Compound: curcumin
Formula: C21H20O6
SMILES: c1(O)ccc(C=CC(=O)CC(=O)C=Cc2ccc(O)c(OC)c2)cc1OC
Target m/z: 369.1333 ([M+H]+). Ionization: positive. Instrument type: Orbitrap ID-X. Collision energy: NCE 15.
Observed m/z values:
# Dominant [30-100%]
175.0757 [C11H11O2+], 177.0549 [C10H9O3+], 245.0813 [C14H13O4+], 285.1129
# Intermediate [5-30%]
151.0391, 151.0757 [C9H11O2+], 161.0600 [C10H9O2+], 219.0657 [C12H11O4+], 369.1330 [C21H21O6+]
# Minor [0-5%]
259.0958
